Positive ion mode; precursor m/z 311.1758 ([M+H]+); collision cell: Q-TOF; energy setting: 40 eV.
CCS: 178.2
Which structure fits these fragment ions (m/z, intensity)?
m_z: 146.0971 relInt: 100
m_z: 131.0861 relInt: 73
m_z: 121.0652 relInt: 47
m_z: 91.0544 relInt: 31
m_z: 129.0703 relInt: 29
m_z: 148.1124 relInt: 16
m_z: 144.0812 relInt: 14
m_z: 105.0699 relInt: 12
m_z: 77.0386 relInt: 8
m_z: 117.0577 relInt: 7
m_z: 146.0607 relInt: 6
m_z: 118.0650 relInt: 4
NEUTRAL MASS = 310.1681
PRECURSOR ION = C19H23N2O2+
FRAGMENTS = 146.0971 C10H12N+, 131.0861 C10H11+, 121.0652 C8H9O+
DIAGNOSTIC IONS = 91.0544 = benzyl/tropylium; 77.0386 = phenyl
FORMULA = C19H22N2O2
RDBE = 10
GROUPS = alcohol, urea, benzene ring
SMILES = CC1Cc2ccccc2CN1C(=O)NCc1cccc(CO)c1
